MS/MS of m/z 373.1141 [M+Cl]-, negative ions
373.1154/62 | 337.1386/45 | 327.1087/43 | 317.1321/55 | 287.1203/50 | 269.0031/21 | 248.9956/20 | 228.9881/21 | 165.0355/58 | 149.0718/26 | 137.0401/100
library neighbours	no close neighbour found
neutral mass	338.1442
formula	C17H20F2N2O3
precursor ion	C17H20ClF2N2O3-
fragments	337.1386 C17H19F2N2O3-, 317.1321 C17H18FN2O3-, 287.1203 C16H16FN2O2-
groups	amide, lactam, benzene ring, aryl fluoride
smiles	CC(C)N1C(=O)CCC1C(=O)NC1(c2c(F)cccc2F)COC1
instrument	Orbitrap ID-X
collision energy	stepped or merged NCE 15/20/60
